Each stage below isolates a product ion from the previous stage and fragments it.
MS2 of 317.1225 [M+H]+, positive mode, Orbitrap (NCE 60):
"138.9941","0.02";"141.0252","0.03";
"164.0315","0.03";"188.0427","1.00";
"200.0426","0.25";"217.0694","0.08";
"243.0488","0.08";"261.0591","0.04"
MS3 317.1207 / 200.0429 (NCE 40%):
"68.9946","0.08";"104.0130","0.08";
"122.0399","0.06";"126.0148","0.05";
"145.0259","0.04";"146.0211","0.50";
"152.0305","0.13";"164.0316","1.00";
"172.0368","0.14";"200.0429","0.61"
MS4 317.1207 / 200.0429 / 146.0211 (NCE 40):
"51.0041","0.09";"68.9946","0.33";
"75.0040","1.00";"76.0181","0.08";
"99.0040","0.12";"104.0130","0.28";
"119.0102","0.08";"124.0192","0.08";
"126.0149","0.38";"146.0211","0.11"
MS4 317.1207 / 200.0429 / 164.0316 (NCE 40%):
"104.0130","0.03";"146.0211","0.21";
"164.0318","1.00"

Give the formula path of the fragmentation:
C13H16F3N4O2+, minus C5H11NO2 gives C8H5F3N3+, minus C2H2N2 gives C6H3F3N+
- What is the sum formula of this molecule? C13H15F3N4O2
- Proposed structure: CC(C)(C)OC(=O)NCc1nnc2cc(C(F)(F)F)ccn12
